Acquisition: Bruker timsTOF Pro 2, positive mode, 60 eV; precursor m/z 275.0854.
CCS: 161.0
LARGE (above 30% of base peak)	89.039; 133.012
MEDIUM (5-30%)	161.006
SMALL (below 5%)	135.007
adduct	[M+H]+
formula	C14H14N2O2S
fragments	161.006 C9H5OS+; 133.012 C8H5S+
rdbe	9
groups	amide; lactam; benzene ring; thiophene
smiles	CN1CCC(NC(=O)c2cc3ccccc3s2)C1=O
